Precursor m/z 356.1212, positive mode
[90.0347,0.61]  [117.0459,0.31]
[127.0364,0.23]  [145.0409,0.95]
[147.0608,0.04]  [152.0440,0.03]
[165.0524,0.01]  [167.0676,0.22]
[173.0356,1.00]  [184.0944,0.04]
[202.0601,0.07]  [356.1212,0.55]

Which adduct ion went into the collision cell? [M+H]+
Formula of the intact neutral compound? C19H15F2N3O2
Annotate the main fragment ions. 202.0601 C10H8N3O2+; 173.0356 C9H5N2O2+; 167.0676 C10H9F2+; 147.0608 C10H8F+; 127.0364 C7H5F2+
Precursor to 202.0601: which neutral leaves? C9H8F2
Which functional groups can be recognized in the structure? amide; benzene ring; aryl fluoride
Top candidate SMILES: O=C(c1n[nH]c(=O)c2ccccc12)N1CC(Cc2ccc(F)c(F)c2)C1
Instrument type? Bruker timsTOF Pro 2
Which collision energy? stepped 20/40/60 eV
CCS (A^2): 175.1
